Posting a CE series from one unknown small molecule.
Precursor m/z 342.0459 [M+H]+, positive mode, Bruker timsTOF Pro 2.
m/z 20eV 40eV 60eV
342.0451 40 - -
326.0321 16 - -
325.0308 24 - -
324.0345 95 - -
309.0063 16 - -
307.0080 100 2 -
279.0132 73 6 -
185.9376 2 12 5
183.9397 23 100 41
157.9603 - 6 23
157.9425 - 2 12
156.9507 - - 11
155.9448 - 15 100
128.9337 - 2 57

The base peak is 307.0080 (C13H12BrN2O2+) when the collision energy is low and 155.9448 (C5H3BrN+) when it is high.
Main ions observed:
324.0345 C13H15BrN3O2+; 307.0080 C13H12BrN2O2+; 279.0132 C12H12BrN2O+; 183.9397 C6H3BrNO+; 157.9603 C5H5BrN+; 155.9448 C5H3BrN+
What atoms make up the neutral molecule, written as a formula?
C13H16BrN3O3
What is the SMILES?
NC(=O)CC1(O)CCCN(C(=O)c2ccncc2Br)C1
Proposed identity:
2-[1-(3-bromopyridine-4-carbonyl)-3-hydroxypiperidin-3-yl]acetamide
